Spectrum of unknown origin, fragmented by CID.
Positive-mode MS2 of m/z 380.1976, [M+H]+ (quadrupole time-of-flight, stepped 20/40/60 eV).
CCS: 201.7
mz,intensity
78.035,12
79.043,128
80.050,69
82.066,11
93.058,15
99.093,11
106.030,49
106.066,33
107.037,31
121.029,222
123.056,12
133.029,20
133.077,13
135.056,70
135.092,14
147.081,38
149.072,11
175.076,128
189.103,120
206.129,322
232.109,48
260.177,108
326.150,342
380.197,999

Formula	C22H25N3O3
Smiles	O=C(NC1CCN(C(=O)c2ccncc2)CC1)c1ccccc1OCC1CC1
